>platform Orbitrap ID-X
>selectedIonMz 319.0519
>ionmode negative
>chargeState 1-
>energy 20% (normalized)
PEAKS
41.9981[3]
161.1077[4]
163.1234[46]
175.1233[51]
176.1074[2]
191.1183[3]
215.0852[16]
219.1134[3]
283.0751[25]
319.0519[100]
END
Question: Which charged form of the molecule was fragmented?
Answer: [M-H]-
Question: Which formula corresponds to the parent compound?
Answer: C12H17ClN2O4S
Question: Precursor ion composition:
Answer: C12H16ClN2O4S-
Question: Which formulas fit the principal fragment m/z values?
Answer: 283.0751 C12H15N2O4S-
Question: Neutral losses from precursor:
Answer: ClH (hydrogen chloride) to 283.0751
Question: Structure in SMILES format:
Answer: CCC1CCCN(C(=O)c2cc(S(N)(=O)=O)oc2Cl)C1
